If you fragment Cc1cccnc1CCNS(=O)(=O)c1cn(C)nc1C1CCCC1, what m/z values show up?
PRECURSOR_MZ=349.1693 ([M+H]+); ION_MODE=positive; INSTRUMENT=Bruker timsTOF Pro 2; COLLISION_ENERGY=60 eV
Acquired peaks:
92.0500(58) = C6H6N+
106.0657(43) = C7H8N+
107.0734(72) = C7H9N+
119.0624(14)
120.0687(14) = C7H8N2+
120.0813(100) = C8H10N+
133.0765(47) = C8H9N2+
135.0921(67) = C8H11N2+
136.0218(24)
141.0484(24) = C6H9N2S+
148.0220(28)
151.0331(38) = C7H7N2S+
Ion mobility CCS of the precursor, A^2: 185.5
